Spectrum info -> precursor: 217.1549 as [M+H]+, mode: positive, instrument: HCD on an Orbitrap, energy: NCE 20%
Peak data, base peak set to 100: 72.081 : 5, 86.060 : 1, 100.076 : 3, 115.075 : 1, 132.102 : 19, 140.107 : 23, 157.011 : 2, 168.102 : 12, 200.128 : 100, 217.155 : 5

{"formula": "C10H20N2O3", "smiles": "COC(=O)C(C)(C)CNC(=O)CCCN"}
